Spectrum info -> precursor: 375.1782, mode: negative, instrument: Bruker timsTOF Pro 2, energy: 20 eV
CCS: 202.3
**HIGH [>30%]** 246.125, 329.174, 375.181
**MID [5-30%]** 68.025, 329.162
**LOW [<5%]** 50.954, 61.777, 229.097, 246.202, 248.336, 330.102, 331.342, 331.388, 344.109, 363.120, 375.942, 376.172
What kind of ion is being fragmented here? [M+HCOO]-
Which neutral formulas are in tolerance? C12H27FN2O7 (-0.7 ppm), C16H22N6O2 (-1.3 ppm), C21H24F2O (+1.4 ppm), C8H24ClFN10O (-2.2 ppm); 35 CHNOPSFCl formulas within 10 ppm
Elemental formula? C16H22N6O2
Interpreted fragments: 329.174 C16H21N6O2-; 246.125 C13H16N3O2-; 68.025 C2H2N3-
Structure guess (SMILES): CCNC(=O)c1ccc(N2CCCC(O)(Cn3ccnn3)C2)nc1
